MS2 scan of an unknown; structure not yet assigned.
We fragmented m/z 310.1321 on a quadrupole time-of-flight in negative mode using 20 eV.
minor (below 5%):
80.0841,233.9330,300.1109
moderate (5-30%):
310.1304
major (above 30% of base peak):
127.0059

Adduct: [M-H]-
Give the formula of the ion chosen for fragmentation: C15H21ClN3O2-
Can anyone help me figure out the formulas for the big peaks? 127.0059 C5H4ClN2-
To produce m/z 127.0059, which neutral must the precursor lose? C10H17NO2
What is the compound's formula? C15H22ClN3O2
Compute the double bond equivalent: 6
Structural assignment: COC1CCC(CCNC(=O)Nc2cncc(Cl)c2)CC1
Which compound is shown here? 1-(5-chloropyridin-3-yl)-3-[2-(4-methoxycyclohexyl)ethyl]urea
